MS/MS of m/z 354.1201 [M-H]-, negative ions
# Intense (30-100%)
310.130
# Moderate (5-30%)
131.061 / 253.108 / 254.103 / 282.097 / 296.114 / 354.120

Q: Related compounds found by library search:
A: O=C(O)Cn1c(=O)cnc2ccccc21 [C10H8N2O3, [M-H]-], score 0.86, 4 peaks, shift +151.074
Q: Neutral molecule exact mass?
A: 355.1281
Q: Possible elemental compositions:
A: C13H21F3N3O3P (+0.3 ppm), C17H25NO3S2 (-0.6 ppm), C11H18N9O3P (+1.0 ppm), C17H17N5O4 (-1.9 ppm), C10H23ClN7O3P (-4.2 ppm); 36 CHNOPSFCl formulas within 5 ppm
Q: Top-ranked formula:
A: C17H17N5O4
Q: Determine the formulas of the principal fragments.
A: 310.130 C16H16N5O2-; 296.114 C15H14N5O2-; 282.097 C14H12N5O2-; 254.103 C13H12N5O-
Q: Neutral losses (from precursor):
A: CO2 (carbon dioxide) to 310.130
Q: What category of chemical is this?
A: Amines
Q: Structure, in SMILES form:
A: Cc1ccccc1N1CCn2c1nc1c2c(=O)n(CC(=O)O)c(=O)n1C
Q: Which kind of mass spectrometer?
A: Orbitrap ID-X
Q: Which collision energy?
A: NCE 20%
